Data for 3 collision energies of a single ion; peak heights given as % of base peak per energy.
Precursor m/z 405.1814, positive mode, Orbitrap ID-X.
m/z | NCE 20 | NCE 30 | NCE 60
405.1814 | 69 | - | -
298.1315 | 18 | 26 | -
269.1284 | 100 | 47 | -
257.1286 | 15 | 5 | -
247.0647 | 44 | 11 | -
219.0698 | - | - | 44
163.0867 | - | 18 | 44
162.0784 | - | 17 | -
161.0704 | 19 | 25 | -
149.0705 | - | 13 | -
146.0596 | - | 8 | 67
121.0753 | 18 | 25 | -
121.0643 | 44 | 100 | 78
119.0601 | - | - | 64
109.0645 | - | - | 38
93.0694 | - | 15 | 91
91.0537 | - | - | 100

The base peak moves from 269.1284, C16H17N2O2+, at the lowest energy to 91.0537, C7H7+, at the highest.
Ion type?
[M+H]+
Label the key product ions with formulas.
298.1315 C17H18N2O3+, 269.1284 C16H17N2O2+, 257.1286 C15H17N2O2+, 163.0867 C9H11N2O+, 162.0784 C9H10N2O+, 161.0704 C9H9N2O+, 149.0705 C8H9N2O+, 146.0596 C9H8NO+
What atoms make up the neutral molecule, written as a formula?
C24H24N2O4
Give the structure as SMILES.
Cc1ccc(OCC(=O)Nc2ccc(NC(=O)COc3ccc(C)cc3)cc2)cc1
